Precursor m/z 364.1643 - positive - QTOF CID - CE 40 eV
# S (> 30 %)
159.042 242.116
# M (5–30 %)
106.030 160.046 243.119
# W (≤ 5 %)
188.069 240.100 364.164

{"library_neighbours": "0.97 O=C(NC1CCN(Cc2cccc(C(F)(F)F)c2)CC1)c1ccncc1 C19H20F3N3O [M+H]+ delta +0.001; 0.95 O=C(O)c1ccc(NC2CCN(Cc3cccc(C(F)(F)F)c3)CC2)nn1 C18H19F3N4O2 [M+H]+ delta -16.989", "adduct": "[M+H]+", "formula": "C19H20F3N3O", "precursor_ion": "C19H21F3N3O+", "fragments": "242.116 C13H15F3N+, 240.100 C13H13F3N+, 159.042 C8H6F3+, 106.030 C6H4NO+", "smiles": "O=C(NC1CCN(Cc2cccc(C(F)(F)F)c2)CC1)c1cccnc1"}
